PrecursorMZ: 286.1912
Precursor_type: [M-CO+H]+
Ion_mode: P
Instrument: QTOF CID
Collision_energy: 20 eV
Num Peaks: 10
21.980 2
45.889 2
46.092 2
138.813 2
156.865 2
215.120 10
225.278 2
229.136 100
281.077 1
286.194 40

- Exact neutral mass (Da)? 313.1790
- Chemical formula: C18H23N3O2
- Tentative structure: Cc1ccc(-c2cc(CN3CCN(C)C(=O)C3(C)C)on2)cc1
